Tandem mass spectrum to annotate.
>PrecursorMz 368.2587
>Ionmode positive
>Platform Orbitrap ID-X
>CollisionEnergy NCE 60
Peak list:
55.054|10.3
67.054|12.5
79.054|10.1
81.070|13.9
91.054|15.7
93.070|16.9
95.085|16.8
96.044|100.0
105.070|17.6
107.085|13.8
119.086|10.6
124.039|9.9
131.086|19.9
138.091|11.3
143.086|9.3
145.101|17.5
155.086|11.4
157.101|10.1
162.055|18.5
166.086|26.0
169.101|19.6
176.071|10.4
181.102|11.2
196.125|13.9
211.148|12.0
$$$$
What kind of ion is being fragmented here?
[M+H-2H2O]+
Neutral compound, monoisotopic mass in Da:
403.2723
For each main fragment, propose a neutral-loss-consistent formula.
211.148 C16H19+; 107.085 C8H11+; 96.044 C5H6NO+; 81.070 C6H9+; 79.054 C6H7+; 67.054 C5H7+; 55.054 C4H7+
Fragment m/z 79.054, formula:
C6H7+
Deduce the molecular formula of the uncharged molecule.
C24H37NO4
Proposed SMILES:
COC1CC(=O)C23C(=O)NC(CC(C)C)C2C(C)C(C)=CC3C=C(C)CCC1O
